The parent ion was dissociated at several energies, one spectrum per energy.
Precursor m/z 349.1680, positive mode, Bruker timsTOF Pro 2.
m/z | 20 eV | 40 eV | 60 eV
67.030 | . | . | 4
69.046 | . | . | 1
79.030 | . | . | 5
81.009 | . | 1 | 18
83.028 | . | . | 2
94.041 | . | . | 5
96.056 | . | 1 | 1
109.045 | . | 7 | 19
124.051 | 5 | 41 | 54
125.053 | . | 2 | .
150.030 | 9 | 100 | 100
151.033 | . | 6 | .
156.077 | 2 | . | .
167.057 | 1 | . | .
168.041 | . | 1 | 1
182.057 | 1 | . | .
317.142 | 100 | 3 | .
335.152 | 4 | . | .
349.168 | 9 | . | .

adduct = [M+H]+
formula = C17H21FN4O3
smiles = C(NC(=O)Nc1cc(C(=O)OC)nn1C)C(C)(C)c1ccccc1F
name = methyl 5-({[2-(2-fluorophenyl)-2-methylpropyl]carbamoyl}amino)-1-methyl-1H-pyrazole-3-carboxylate
